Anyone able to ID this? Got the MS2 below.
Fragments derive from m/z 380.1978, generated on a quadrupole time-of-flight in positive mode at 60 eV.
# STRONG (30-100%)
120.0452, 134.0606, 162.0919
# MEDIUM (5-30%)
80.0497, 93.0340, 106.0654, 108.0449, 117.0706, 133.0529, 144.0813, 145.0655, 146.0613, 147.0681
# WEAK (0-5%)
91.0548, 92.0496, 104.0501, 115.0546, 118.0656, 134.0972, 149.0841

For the [M+H]+ case the neutral comes to 380.1978 - 1.0073 = 379.1905 Da.
Of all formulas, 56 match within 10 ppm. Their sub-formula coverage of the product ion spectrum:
C19H26FN3O4 -0.6 ppm, 100%
C15H25N9OS +0.6 ppm, 100%
C22H25N3O3 +2.5 ppm, 100%
Tied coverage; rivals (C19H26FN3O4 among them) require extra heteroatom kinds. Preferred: C22H25N3O3, +2.5 ppm, RDBE 12.
Fragment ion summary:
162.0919 C10H12NO+, loss of C12H14N2O2
146.0613 C9H8NO+, loss of C13H18N2O2
134.0606 C8H8NO+, loss of C14H18N2O2
133.0529 C8H7NO+, loss of C14H19N2O2
120.0452 C7H6NO+, loss of C15H20N2O2
117.0706 C9H9+, loss of C13H17N3O3
108.0449 C6H6NO+, loss of C16H20N2O2
Candidate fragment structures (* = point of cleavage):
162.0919 *CN1c2ccccc2OCC1C
146.0613 *N1c2ccccc2OCC1C
120.0452 *NC(=O)c1cccc(*)c1
Assigned: N-cyclopropyl-3-{[2-(3-methyl-3,4-dihydro-2H-1,4-benzoxazin-4-yl)acetamido]methyl}benzamide / C22H25N3O3 / CC1COc2ccccc2N1CC(=O)NCc1cccc(C(=O)NC2CC2)c1
